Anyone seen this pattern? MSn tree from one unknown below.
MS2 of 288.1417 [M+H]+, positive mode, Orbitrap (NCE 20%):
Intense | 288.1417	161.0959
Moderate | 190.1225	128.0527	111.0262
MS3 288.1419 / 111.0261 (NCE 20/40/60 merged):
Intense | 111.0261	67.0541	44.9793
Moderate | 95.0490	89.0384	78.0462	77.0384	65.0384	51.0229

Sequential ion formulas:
C17H22NOS+, minus C11H15NO gives C6H7S+
Question: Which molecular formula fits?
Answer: C17H21NOS
Question: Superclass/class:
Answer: Tetralins
Question: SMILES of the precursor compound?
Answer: c1cc2c(c(OC)c1)CCC(NCCc1cccs1)C2
